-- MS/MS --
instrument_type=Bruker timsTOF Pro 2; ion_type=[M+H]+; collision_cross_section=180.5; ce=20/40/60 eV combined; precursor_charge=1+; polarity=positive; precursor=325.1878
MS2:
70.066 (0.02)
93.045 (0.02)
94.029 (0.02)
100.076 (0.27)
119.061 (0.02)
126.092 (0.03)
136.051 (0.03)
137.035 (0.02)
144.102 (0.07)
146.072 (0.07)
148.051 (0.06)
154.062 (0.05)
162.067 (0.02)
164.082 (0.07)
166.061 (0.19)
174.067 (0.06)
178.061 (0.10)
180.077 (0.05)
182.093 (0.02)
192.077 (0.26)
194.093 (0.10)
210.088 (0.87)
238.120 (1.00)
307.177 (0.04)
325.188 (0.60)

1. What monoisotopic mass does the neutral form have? 324.1798
2. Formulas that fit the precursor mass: C15H30ClFN2S (+0.9 ppm), C16H20N8 (-1.8 ppm), C15H24N4O4 (+2.4 ppm), C15H32O3S2 (+3.8 ppm); 25 CHNOPSFCl formulas within 10 ppm
3. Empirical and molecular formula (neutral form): C15H24N4O4
4. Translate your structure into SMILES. CCOC(=O)c1cnc(NC(CO)CN2CCOCC2)nc1C
5. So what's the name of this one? ethyl 2-{[1-hydroxy-3-(morpholin-4-yl)propan-2-yl]amino}-4-methylpyrimidine-5-carboxylate
